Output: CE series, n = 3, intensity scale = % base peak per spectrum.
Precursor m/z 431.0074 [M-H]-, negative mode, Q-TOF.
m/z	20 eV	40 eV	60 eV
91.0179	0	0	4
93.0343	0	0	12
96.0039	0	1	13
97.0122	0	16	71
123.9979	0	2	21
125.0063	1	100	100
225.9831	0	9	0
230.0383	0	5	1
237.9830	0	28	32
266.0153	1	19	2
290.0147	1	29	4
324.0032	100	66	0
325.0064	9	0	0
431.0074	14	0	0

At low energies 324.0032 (C15H12Cl2NOS-) dominates the spectrum; 125.0063 (C6H5OS-) does so at high energies.
Fragments: 324.0032 C15H12Cl2NOS-, 125.0063 C6H5OS-, 97.0122 C5H5S-, 96.0039 C5H4S-
Formula: C17H18Cl2N2O3S2
Smiles: CS(=O)(=O)NCCc1ccc(C(=O)N2CCc3c(ccc(Cl)c3Cl)C2)s1
Name: N-{2-[5-(5,6-dichloro-1,2,3,4-tetrahydroisoquinoline-2-carbonyl)thiophen-2-yl]ethyl}methanesulfonamide
